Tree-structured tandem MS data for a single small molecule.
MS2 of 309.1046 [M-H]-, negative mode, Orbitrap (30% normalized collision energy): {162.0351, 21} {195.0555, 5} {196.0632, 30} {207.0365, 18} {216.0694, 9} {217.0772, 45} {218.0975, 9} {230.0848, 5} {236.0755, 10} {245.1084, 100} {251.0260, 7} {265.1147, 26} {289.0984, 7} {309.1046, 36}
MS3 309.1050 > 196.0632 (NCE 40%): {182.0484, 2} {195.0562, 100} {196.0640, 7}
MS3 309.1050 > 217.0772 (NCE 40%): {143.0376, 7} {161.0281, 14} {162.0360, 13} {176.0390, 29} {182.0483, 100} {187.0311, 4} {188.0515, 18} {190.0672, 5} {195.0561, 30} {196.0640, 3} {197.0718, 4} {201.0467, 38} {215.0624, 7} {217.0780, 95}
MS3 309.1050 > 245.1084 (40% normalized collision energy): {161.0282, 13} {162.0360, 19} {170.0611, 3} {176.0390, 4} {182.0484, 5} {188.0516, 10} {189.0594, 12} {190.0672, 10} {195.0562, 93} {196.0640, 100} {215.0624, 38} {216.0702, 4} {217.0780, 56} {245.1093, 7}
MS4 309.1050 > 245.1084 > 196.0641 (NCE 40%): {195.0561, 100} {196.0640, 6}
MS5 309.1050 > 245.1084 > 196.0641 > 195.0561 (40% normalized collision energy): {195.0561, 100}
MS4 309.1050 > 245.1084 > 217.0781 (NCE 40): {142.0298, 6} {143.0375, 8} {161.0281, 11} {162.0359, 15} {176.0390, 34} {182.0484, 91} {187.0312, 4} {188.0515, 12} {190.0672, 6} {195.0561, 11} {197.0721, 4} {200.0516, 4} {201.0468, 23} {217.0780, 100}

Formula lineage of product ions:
C15H15F2N2O3- -(CHFO2)-> C14H14FN2O- -(C2H4)-> C12H10FN2O-
Formula: C15H16F2N2O3
Smiles: CCCNc1c(F)cc2c(=O)c(C(=O)O)cn(CC)c2c1F
